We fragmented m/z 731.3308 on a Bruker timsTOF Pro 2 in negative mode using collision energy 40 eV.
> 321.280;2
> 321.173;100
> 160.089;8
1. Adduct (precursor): [2M-H]-
2. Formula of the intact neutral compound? C20H22N4O3
3. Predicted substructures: carboxylic acid; amide; benzene ring; pyridine; pyrazole
4. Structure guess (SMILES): C(CC)(NC(=O)c1cc(C)nc2c1c(C)nn2C)(C(=O)O)c1ccccc1
